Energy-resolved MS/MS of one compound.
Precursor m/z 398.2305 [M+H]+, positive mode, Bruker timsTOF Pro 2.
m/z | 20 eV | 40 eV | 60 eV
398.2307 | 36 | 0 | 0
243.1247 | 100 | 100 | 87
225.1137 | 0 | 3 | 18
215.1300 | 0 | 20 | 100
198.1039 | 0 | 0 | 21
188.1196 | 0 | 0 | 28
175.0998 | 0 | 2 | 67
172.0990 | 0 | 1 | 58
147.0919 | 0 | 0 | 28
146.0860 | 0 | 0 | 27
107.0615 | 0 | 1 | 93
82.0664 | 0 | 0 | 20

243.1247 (C13H15N4O+) is most intense at low collision energy but is overtaken by 215.1300 (C12H15N4+) at high collision energy.
Identify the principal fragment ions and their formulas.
243.1247 C13H15N4O+, 225.1137 C13H13N4+, 215.1300 C12H15N4+, 198.1039 C12H12N3+, 188.1196 C11H14N3+, 175.0998 C9H11N4+, 107.0615 C6H7N2+, 82.0664 C5H8N+
What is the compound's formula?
C20H27N7O2
What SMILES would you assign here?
CN1C(=O)NC2CN(C(=O)c3cn(-c4nc(C)cc(C)n4)nc3C(C)C)CCC21
